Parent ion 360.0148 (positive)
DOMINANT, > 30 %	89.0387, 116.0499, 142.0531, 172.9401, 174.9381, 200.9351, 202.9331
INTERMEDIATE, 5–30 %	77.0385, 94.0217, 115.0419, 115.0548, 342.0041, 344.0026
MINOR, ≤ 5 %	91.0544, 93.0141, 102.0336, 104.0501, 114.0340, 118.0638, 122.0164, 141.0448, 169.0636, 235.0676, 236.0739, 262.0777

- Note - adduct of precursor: [M+H]+
- State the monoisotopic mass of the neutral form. 359.0070
- MolecularFormula: C16H11BrFN3O
- Fragment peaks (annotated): 342.0041 C16H10BrFN3+; 200.9351 C7H3BrFO+; 172.9401 C6H3BrF+; 142.0531 C9H6N2+; 94.0217 C6H3F+
- Detected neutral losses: H2O (water) to 342.0041
- Anyone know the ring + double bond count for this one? 12
- Functional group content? amide; benzene ring; pyrazole; aryl fluoride; aryl bromide
- Give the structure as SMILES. c1(F)cccc(Br)c1C(=O)Nc1ccn(-c2ccccc2)n1
- Identity: 2-bromo-6-fluoro-N-(1-phenyl-1H-pyrazol-3-yl)benzamide
- MS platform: Bruker timsTOF Pro 2
- Energy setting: 60 eV
- CCS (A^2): 173.2
